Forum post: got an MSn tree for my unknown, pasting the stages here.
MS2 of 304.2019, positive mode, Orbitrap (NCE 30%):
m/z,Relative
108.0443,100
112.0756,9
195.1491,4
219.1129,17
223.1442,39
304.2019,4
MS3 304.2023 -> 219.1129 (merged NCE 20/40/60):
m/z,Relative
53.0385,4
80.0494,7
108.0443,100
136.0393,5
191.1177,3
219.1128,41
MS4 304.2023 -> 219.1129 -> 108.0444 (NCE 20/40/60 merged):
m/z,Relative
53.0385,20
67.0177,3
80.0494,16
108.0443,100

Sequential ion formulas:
C17H26N3O2+ -(C5H11N)-> C12H15N2O2+ -(C6H9NO)-> C6H6NO+
Adduct	[M+H]+
Formula	C17H25N3O2
Smiles	Cn1cccc1C(=O)N1CCC(C(=O)N2CCCCC2)CC1
Name	1-(1-methyl-1H-pyrrole-2-carbonyl)-4-(piperidine-1-carbonyl)piperidine
